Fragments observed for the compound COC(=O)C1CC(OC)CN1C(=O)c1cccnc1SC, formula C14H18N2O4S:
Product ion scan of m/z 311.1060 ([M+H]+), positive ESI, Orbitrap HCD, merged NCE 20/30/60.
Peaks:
(78.0337;4) C5H4N+ | (80.0492;9) C5H6N+ | (96.0442;34) C5H6NO+ | (97.0105;4) | (124.0215;24) C6H6NS+ | (152.0164;100) C7H6NOS+ | (251.0847;20) C12H15N2O2S+ | (311.1061;7) C14H19N2O4S+
